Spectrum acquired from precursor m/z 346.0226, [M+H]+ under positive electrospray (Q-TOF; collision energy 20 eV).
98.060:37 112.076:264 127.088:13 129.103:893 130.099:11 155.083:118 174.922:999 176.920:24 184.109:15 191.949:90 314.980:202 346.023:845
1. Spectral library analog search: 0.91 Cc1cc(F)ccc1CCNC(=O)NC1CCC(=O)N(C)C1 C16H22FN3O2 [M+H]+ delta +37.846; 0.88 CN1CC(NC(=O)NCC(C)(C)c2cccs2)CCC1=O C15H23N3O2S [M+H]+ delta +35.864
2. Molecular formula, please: C12H16BrN3O2S
3. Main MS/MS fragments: 174.922 C5H4BrS+, 129.103 C6H13N2O+, 112.076 C6H10NO+
4. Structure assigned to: 3-[(2-bromothiophen-3-yl)methyl]-1-(1-methyl-6-oxopiperidin-3-yl)urea
5. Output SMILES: CN1CC(NC(=O)NCc2ccsc2Br)CCC1=O
